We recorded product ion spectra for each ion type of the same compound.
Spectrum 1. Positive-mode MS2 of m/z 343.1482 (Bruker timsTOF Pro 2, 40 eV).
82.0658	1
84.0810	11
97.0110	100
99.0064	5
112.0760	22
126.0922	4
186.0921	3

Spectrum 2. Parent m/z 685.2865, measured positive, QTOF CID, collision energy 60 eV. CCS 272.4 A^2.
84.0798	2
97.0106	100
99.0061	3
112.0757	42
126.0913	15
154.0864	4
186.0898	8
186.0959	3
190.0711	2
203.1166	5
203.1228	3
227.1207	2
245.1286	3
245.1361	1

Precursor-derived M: 342.1409 from 343.1482 as [M+H]+, 342.1396 from 685.2865 as [2M+H]+.
Deduce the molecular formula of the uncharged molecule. C19H22N2O2S. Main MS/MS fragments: from the [M+H]+ precursor, 186.0921 C12H12NO+, 126.0922 C7H12NO+, 112.0760 C6H10NO+, 97.0110 C5H5S+, 84.0810 C5H10N+. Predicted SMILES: CC(=O)N1CCC(C(=O)N(Cc2ccsc2)c2ccccc2)CC1. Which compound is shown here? 1-acetyl-N-phenyl-N-[(thiophen-3-yl)methyl]piperidine-4-carboxamide.
